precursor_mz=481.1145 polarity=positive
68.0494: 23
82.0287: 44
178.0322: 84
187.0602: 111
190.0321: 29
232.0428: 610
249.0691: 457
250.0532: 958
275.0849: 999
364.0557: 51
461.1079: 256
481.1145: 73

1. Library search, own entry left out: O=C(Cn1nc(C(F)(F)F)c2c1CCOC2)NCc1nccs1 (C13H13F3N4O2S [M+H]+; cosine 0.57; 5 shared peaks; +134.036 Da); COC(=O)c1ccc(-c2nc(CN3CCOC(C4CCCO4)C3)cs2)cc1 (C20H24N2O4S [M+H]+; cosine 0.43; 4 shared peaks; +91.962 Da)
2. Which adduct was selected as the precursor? [M+H]+
3. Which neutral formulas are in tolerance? C21H19F3N4O4S (-1.4 ppm), C16H22F5N2O7P (-2.6 ppm), C20H17F4N6O2P (-3.0 ppm), C12H27ClFN8O3PS2 (+3.0 ppm), C17H21ClF3N6O3P (+3.9 ppm); 225 CHNOPSFCl formulas within 5 ppm
4. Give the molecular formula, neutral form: C21H19F3N4O4S
5. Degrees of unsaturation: 13
6. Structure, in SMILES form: Cc1cc(CSc2ccccc2C(=O)NCCNc2ccc(C(F)(F)F)cc2[N+](=O)[O-])on1
7. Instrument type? Orbitrap ID-X
8. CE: 15% (normalized)
